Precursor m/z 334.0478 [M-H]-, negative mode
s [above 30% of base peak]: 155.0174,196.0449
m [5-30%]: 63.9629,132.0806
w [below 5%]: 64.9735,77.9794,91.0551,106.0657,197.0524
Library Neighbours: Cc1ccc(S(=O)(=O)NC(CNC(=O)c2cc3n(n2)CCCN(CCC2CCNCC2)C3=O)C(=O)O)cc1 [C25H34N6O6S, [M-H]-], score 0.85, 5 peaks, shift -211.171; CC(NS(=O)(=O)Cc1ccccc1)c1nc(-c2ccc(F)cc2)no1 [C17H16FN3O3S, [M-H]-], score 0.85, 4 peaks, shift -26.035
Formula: C12H12F3N3O3S
Precursor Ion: C12H11F3N3O3S-
Fragments: 155.0174 C7H7O2S-, 91.0551 C7H7-, 63.9629 O2S-
Smiles: Cc1ccc(S(=O)(=O)NC(C)c2nc(C(F)(F)F)no2)cc1
Name: 4-methyl-N-{1-[3-(trifluoromethyl)-1,2,4-oxadiazol-5-yl]ethyl}benzene-1-sulfonamide
Instrument: Bruker timsTOF Pro 2
Collision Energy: 40 eV
Ccs: 166.7
